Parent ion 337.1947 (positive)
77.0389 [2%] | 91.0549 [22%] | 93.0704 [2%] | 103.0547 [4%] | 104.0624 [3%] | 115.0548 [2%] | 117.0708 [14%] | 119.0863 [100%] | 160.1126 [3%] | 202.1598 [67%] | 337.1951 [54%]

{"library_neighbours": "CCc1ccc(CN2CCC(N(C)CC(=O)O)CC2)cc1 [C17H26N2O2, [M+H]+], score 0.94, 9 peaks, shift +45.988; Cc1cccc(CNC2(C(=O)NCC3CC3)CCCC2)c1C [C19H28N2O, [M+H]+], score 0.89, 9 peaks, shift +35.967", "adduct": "[M+H]+", "neutral_mass": "336.1871", "formula": "C18H28N2O2S", "smiles": "Cc1ccc(CCN2CCC(N3CCS(=O)(=O)CC3)CC2)cc1", "name": "4-{1-[2-(4-methylphenyl)ethyl]piperidin-4-yl}-1lambda6-thiomorpholine-1,1-dione", "instrument": "Bruker timsTOF Pro 2", "collision_energy": "stepped 20/40/60 eV", "ccs": "177.9"}
